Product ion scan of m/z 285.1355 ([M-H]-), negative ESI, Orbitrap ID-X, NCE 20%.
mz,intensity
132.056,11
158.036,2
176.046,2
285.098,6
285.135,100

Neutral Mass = 286.1430
Candidate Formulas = C11H23FO7 (0.0 ppm), C15H18N4O2 (-0.7 ppm), C10H19ClN8 (+2.3 ppm), C8H18N10S (-3.1 ppm), C8H15FN10O (+4.7 ppm); 14 CHNOPSFCl formulas within 5 ppm
Formula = C15H18N4O2
Fragments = 132.056 C7H6N3-
Smiles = CC1(C)OCC2CC21NC(=O)c1cnn2ccc(N)cc12
